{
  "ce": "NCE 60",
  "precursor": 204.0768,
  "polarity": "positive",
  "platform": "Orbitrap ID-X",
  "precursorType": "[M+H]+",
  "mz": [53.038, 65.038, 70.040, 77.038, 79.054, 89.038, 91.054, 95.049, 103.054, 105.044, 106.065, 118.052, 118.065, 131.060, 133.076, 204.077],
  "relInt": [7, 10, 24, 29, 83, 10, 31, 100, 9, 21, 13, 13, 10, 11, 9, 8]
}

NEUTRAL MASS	203.0695
PRECURSOR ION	C10H10N3O2+
FRAGMENTS	95.049 C6H7O+; 91.054 C7H7+; 79.054 C6H7+; 77.038 C6H5+; 70.040 C2H4N3+
DIAGNOSTIC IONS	77.038 = phenyl
FORMULA	C10H9N3O2
RDBE	8
GROUPS	carboxylic acid, benzene ring
SMILES	Cc1cc(-n2cncn2)ccc1C(=O)O
NAME	2-methyl-4-(1H-1,2,4-triazol-1-yl)benzoic acid
